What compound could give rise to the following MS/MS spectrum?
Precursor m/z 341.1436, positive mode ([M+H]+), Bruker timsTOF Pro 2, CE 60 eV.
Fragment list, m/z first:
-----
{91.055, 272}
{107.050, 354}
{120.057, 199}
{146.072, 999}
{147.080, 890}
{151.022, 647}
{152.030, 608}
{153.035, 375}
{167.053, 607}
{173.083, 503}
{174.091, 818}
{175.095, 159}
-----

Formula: C18H20N4OS
Smiles: COc1cc(CNc2cccc(-c3nncn3C)c2)ccc1SC
